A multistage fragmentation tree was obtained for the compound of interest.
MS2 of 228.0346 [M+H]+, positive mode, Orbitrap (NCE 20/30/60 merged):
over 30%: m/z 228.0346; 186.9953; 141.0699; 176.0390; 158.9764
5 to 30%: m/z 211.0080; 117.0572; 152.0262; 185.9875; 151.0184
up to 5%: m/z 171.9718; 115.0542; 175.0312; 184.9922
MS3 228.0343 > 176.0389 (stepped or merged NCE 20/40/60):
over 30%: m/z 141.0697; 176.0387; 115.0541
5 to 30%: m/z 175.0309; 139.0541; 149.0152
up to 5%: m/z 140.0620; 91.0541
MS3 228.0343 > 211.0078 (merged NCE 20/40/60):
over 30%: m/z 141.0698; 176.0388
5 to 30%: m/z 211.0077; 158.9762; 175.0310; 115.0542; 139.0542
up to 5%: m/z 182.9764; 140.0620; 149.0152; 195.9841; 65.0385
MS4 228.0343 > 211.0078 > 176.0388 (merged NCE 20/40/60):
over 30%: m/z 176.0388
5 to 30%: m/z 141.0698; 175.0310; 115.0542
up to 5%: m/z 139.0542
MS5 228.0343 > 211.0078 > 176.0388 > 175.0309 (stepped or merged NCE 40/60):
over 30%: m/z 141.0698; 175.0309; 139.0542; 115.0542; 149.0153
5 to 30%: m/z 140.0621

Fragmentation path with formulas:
C11H12Cl2N+ -(ClH3N)-> C11H9Cl+
C11H12Cl2N+ -(H3N)-> C11H9Cl2+ -(Cl)-> C11H9Cl+ -(H)-> C11H8Cl+
FORMULA	C11H11Cl2N
SMILES	Clc1ccc(C23CNCC2C3)cc1Cl
NAME	Amitifadine
